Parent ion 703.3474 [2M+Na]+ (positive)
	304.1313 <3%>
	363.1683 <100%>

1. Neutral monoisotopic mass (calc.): 340.1787
2. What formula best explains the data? C20H24N2O3
3. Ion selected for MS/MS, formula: C40H48N4NaO6+
4. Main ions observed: 363.1683 C20H24N2NaO3+, 304.1313 C18H19NNaO2+
5. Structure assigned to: 3-acetamido-N-[4-(methoxymethyl)phenyl]-3-(4-methylphenyl)propanamide
6. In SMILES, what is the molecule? COCc1ccc(NC(=O)CC(NC(C)=O)c2ccc(C)cc2)cc1
7. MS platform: Bruker timsTOF Pro 2
8. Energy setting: 60 eV
9. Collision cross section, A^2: 270.3
